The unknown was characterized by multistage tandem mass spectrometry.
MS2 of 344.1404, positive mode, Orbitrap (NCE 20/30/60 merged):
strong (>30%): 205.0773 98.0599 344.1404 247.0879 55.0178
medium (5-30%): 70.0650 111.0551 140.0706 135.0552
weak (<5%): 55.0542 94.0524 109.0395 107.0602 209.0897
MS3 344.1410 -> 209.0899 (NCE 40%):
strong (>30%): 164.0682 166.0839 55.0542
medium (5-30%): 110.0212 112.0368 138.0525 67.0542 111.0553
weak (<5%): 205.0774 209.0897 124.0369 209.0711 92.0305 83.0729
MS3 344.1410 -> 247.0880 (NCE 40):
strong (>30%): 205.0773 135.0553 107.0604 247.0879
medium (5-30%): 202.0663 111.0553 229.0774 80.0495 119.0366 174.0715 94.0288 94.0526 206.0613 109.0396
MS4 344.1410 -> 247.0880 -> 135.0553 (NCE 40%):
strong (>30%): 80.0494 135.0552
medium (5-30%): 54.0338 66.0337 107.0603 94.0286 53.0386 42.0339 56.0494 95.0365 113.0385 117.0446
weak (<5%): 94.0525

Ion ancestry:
C18H19FN3O3+ -(C5H7NO)-> C13H12FN2O2+ -(C6H5FO)-> C7H7N2O+
ADDUCT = [M+H]+
FORMULA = C18H18FN3O3
SMILES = O=C(CC1CCCC(=O)N1)Nc1ccc(Oc2ccccc2F)nc1
